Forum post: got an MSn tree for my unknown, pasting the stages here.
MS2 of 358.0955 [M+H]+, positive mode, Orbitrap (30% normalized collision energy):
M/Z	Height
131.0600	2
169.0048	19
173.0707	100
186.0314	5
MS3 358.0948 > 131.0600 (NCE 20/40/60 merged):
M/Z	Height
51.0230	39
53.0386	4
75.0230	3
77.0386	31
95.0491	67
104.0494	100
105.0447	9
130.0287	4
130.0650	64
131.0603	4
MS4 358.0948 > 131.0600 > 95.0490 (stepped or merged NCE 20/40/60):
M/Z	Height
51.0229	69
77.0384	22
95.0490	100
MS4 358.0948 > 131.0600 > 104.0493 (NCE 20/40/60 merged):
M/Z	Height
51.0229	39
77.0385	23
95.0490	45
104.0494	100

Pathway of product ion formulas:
C18H17ClN3O3+ -(C10H10ClNO3)-> C8H7N2+ -(CHN)-> C7H6N+
Q: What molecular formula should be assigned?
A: C18H16ClN3O3
Q: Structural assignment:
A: COc1cc(Cl)cc(C(=O)NCCc2nnc(-c3ccccc3)o2)c1
